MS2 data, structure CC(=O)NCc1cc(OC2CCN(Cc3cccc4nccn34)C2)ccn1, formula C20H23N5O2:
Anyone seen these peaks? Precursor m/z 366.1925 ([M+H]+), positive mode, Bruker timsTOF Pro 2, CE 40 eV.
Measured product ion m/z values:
* m/z:108.045 i:3 ann:C6H6NO+
* m/z:119.061 i:8 ann:C7H7N2+
* m/z:125.071 i:7 ann:C6H9N2O+
* m/z:131.061 i:100 ann:C8H7N2+
* m/z:149.071 i:4 ann:C8H9N2O+
* m/z:167.082 i:4 ann:C8H11N2O2+
* m/z:200.119 i:14 ann:C12H14N3+
